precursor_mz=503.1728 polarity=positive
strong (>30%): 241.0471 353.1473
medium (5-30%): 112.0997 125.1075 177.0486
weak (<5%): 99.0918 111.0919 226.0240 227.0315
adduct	[M+H]+
formula	C23H30N6OS3
fragments	353.1473 C16H25N4OS2+, 241.0471 C10H13N2OS2+, 125.1075 C7H13N2+
class	Organic acids and derivatives > Carboxylic acids and derivatives > Amino acids, peptides, and analogues
smiles	c1cccc2nc(SCCN3CCN(CC(=O)Nc4c(SC)cc(C)nc4SC)CC3)[nH]c12
instrument	Orbitrap ID-X
collision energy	NCE 30%
